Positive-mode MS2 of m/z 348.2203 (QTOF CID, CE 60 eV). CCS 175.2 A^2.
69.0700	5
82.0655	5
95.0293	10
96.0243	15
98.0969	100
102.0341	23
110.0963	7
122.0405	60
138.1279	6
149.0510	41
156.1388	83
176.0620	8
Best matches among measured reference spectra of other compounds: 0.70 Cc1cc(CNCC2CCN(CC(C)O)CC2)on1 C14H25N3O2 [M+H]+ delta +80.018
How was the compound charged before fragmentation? [M+H]+
Formula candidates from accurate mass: C18H26FN5O (+2.5 ppm), C13H29N7O2S (+7.7 ppm), C20H29NO4 (+9.7 ppm); 18 CHNOPSFCl formulas within 10 ppm
What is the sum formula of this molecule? C18H26FN5O
Assign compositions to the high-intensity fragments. 156.1388 C9H18NO+; 122.0405 C7H5FN+; 98.0969 C6H12N+
Product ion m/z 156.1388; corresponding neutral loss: C9H9FN4
What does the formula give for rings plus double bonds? 8
Proposed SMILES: CC(O)CN1CCC(CNCc2ccc(-n3cncn3)c(F)c2)CC1
